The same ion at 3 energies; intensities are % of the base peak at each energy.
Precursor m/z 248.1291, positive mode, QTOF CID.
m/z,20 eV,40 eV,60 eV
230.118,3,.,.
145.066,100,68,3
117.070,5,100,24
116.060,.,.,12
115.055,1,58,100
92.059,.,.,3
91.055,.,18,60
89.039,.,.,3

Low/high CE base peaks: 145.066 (C10H9O+) / 115.055 (C9H7+).
{"adduct": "[M+H]+", "fragments": "145.066 C10H9O+, 117.070 C9H9+, 115.055 C9H7+, 91.055 C7H7+", "formula": "C14H17NO3", "smiles": "CC(CNC(=O)c1cccc2c1CCC2)C(=O)O"}
